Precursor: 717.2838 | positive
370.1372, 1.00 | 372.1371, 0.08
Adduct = [2M+Na]+
Formula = C18H22FN3OS
Instrument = Bruker timsTOF Pro 2
Collision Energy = 20 eV
Ccs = 259.5
